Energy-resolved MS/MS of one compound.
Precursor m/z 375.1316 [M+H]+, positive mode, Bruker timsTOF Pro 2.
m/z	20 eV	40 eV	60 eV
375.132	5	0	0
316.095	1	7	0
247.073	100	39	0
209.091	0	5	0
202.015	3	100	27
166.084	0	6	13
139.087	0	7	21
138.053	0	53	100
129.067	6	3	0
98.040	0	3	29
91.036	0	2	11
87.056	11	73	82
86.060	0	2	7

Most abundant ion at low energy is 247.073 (C7H14F3N2O2S+); at high energy it is 138.053 (C5H7F3N+).
{"fragments": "247.073 C7H14F3N2O2S+, 202.015 C5H7F3NO2S+, 138.053 C5H7F3N+, 91.036 C4H5F2+, 87.056 C3H7N2O+", "formula": "C12H21F3N4O4S", "smiles": "CC(=O)NCCNC(=O)N1CC(C(F)(F)F)C(S(=O)(=O)N(C)C)C1"}
